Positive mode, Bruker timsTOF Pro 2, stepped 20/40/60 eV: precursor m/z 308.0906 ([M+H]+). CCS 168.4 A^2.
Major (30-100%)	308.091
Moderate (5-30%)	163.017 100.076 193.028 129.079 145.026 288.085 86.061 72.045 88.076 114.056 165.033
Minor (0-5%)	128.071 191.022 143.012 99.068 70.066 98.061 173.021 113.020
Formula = C13H13F4NO3
Smiles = c1cc(F)c(C(F)(F)F)cc1OCC(=O)N1CCOCC1
Name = 2-[4-fluoro-3-(trifluoromethyl)phenoxy]-1-(morpholin-4-yl)ethan-1-one
